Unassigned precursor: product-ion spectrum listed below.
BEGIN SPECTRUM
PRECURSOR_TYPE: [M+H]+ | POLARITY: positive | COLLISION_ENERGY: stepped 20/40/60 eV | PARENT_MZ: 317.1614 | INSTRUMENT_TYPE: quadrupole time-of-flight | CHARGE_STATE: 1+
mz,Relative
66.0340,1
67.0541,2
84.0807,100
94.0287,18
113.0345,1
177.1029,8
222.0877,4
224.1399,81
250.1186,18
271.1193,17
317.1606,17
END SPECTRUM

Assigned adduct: [M+H]+. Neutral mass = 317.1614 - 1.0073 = 316.1541 Da.
Exam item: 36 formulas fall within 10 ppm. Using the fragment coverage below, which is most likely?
C9H20N10OS -0.3 ppm, 100%
C16H20N4O3 +1.8 ppm, 100%
C14H25N2O4P -3.4 ppm, 100%
Candidate C16H20N4O3 preferred (+1.8 ppm, RDBE 9); candidates such as C9H20N10OS achieve the same coverage only with more heteroatom kinds.
Can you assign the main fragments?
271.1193 C14H15N4O2+, loss of ethanol (C2H6O)
250.1186 C12H16N3O3+, loss of C4H5N
224.1399 C11H18N3O2+, loss of C5H3NO
222.0877 C10H12N3O3+, loss of C6H9N
177.1029 C10H13N2O+, loss of C6H8N2O2
94.0287 C5H4NO+, loss of C11H17N3O2
84.0807 C5H10N+, loss of C11H11N3O3; tetrahydropyridinium (piperidine type)
Which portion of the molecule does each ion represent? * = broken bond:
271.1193 *C(=O)c1cnn(C2CCCN(C(=O)c3ccc[nH]3)C2)c1
250.1186 *C(=O)N1CCCC(n2cc(C(=O)OCC)cn2)C1
224.1399 *N1CCCC(n2cc(C(=O)OCC)cn2)C1
222.0877 *OC(=O)c1cnn(C2CCCN(C(*)=O)C2)c1
Everything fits CCOC(=O)c1cnn(C2CCCN(C(=O)c3ccc[nH]3)C2)c1, a C16H20N4O3 molecule.
